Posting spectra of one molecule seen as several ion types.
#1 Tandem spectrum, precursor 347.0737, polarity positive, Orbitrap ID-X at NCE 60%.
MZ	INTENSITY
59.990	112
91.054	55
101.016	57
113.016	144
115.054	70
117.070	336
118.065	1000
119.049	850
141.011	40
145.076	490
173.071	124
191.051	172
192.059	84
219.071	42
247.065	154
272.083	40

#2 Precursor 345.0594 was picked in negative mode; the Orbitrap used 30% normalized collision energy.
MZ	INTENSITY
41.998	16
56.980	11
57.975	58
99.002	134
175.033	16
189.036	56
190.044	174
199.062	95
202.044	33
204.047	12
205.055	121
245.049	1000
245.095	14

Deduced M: 346.0664 from 347.0737 as [M+H]+; 346.0667 from 345.0594 as [M-H]-.
1. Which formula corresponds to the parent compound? C14H14N6OS2
2. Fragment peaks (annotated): from the [M+H]+ precursor, 247.065 C11H11N4OS+; 192.059 C9H10N3S+; 191.051 C9H9N3S+; 113.016 C4H5N2S+; 59.990 CH2NS+
3. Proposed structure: Cc1ccc(-c2nnc(SCC(=O)Nc3nccs3)n2N)cc1
